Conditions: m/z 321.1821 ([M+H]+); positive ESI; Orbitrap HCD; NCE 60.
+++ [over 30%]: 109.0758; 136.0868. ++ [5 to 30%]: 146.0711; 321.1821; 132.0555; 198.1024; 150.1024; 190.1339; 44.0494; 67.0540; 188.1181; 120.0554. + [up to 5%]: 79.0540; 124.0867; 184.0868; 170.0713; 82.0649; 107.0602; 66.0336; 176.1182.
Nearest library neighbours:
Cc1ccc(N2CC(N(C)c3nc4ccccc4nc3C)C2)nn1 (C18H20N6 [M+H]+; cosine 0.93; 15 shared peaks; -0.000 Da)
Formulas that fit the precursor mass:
C18H20N6 (-0.4 ppm), C20H23F3 (-1.1 ppm), C16H29ClO4 (-1.9 ppm), C7H23ClF2N10 (-4.8 ppm); 14 CHNOPSFCl formulas within 5 ppm
Formula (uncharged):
C18H20N6
What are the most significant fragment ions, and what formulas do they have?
146.0711 C8H8N3+, 136.0868 C7H10N3+, 109.0758 C6H9N2+
Total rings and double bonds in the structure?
12
Please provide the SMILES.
Cc1ncnc(N2CC3CN(c4cccc(C#N)n4)CC3C2)c1C
